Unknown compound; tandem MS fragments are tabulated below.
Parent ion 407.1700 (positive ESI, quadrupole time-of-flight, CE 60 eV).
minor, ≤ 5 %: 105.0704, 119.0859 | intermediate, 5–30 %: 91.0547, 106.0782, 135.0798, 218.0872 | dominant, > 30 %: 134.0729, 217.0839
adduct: [M+H]+
formula: C20H21F3N4O2
smiles: Cc1cc(CN(C)Cc2nc(-c3ccccn3)no2)cc(C)c1OCC(F)(F)F
